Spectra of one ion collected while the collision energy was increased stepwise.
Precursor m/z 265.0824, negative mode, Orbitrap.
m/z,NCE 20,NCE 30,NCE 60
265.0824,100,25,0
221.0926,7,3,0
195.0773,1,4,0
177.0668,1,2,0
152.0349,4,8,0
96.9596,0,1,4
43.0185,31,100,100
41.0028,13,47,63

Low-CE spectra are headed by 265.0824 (C12H13N2O5-); high-CE spectra are headed by 43.0185 (C2H3O-).
- Name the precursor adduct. [M-H]-
- Major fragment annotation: 43.0185 C2H3O-, 41.0028 C2HO-
- Anyone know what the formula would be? C12H14N2O5
- Structural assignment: COc1ccc(C(=O)N2CCOC(C(=O)O)C2)cn1
